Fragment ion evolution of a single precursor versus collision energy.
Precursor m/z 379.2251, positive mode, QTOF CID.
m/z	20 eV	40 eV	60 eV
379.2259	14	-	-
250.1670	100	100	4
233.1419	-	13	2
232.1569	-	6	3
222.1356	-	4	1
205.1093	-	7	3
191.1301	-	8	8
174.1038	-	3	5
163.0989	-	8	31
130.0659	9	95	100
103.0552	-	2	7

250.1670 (C12H20N5O+) rules the low-energy spectrum, and 130.0659 (C9H8N+) rules the high-energy one.
Question: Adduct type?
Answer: [M+H]+
Question: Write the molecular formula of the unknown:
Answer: C21H26N6O
Question: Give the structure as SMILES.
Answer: c12cc[nH]c1ccc(CNC1CCN(c3nc(C(=O)NC)nc(C)c3C)C1)c2
